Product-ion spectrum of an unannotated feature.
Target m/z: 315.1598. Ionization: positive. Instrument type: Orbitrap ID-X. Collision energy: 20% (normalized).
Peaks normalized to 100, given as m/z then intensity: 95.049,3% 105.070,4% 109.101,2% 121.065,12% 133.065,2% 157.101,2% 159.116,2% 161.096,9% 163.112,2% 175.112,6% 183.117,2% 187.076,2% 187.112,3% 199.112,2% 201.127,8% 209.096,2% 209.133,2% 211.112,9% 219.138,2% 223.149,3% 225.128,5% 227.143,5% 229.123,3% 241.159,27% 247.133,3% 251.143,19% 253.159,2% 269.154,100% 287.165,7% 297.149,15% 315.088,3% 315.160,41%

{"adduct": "[M+H]+", "formula": "C19H22O4", "smiles": "CC1=CC(=O)CC2C1CCC(C)C21COC(c2ccoc2)C1=O", "name": "cis-Dehydrocrotonin"}
